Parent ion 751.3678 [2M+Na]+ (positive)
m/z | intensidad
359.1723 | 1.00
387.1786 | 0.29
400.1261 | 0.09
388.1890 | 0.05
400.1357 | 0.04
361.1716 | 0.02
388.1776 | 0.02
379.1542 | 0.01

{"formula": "C21H24N4O2", "fragments": "387.1786 C21H24N4NaO2+", "instrument": "Bruker timsTOF Pro 2", "collision_energy": "40 eV", "ccs": "274.6"}
